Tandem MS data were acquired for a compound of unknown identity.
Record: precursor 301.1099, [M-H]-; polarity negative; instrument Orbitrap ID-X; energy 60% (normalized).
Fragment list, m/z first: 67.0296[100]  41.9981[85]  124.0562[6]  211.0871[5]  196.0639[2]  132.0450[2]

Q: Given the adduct [M-H]-, what is the neutral mass? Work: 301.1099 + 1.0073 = 302.1172 Da.
Elemental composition C15H15FN4O2 (-2.4 ppm, RDBE 10), picked from 23 formulas within 5 ppm.
Fragment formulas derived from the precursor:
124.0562 C7H7FN-, loss of C8H7N3O2
67.0296 C3H3N2-, loss of C12H11FN2O2
41.9981 CNO-, loss of C14H14FN3O; cyanate
Answer: C15H15FN4O2, Cc1ccc(F)c(N2C(=O)NC(C)(Cn3cccn3)C2=O)c1
